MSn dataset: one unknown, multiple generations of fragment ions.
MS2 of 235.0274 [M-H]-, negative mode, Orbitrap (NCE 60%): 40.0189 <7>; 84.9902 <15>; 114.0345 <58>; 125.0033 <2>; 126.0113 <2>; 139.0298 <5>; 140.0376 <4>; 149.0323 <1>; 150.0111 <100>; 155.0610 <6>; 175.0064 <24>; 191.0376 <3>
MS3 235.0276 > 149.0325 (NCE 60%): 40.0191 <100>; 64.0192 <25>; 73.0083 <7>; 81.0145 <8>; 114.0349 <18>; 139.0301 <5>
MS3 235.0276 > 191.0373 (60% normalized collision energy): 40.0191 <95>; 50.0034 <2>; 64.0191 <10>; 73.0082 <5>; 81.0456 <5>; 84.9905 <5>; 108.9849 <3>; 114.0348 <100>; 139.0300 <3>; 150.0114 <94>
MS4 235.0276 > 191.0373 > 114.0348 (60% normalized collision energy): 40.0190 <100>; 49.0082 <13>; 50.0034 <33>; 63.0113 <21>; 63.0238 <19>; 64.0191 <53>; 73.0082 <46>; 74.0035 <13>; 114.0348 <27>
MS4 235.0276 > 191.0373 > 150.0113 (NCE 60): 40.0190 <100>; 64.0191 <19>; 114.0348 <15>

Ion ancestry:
C11H8ClN2O2- -(CO2)-> C10H8ClN2- -(C2H3N)-> C8H5ClN-
Formula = C11H9ClN2O2
Smiles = Cc1nn(-c2ccc(Cl)cc2)cc1C(=O)O
